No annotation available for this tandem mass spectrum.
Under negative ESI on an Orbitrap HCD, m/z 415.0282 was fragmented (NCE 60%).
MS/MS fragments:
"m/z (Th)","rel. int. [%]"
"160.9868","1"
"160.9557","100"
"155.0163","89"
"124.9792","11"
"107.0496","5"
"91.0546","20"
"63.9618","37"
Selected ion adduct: [M-H]-. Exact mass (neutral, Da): 416.0364. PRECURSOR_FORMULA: C17H17Cl2N2O4S-. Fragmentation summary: 107.0496 C7H7O-, 91.0546 C7H7-, 63.9618 O2S-. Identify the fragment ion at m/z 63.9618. O2S-. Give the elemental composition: C17H18Cl2N2O4S. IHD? 9. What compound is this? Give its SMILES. Cc1ccc(S(=O)(=O)NNC(=O)CCCOc2ccc(Cl)cc2Cl)cc1. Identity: N'-[4-(2,4-dichlorophenoxy)butanoyl]-4-methylbenzenesulfonohydrazide.
